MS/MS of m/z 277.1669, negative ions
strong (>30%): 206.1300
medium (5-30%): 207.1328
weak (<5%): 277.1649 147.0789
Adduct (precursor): [M-H]-
Which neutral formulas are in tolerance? C14H22N4O2 (-0.4 ppm), C13H26O6 (+4.5 ppm), C11H23FN4O3 (-4.5 ppm), C12H21F3N4 (+8.4 ppm); 10 CHNOPSFCl formulas within 10 ppm
Q: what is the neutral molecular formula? C14H22N4O2
Q: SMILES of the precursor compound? CCNC(=O)Nc1ccc(N2CC(C)OC(C)C2)nc1
Name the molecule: 1-[6-(2,6-dimethylmorpholin-4-yl)pyridin-3-yl]-3-ethylurea
Which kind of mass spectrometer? Bruker timsTOF Pro 2
Which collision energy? 20 eV
Collision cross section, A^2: 177.8
